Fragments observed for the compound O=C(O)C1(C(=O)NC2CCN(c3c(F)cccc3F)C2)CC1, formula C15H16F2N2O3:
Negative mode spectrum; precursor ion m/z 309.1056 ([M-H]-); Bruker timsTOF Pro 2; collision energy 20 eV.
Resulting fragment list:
> 30 %: 124.0763 [C7H10NO-] 309.1055 [C15H15F2N2O3-]. 5–30 %: 84.0453 [C4H6NO-] 149.0517 [C8H6FN2-] 177.0831 [C10H10FN2-] 245.1095 [C14H14FN2O-] 265.1156 [C14H15F2N2O-]. ≤ 5 %: 225.1031 [C14H13N2O-].
Collision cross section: 176.7
